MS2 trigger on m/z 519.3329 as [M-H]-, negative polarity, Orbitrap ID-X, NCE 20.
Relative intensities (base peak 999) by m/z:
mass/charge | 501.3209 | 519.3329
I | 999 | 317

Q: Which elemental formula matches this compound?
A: C30H48O7
Q: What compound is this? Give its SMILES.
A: CC(C)(O)CCC(=O)C(C)(O)C1C(O)CC2(C)C3CC=C4C(CC(O)C(O)C4(C)C)C3(C)C(=O)CC12C
Q: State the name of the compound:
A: Cucurbitacin IIb
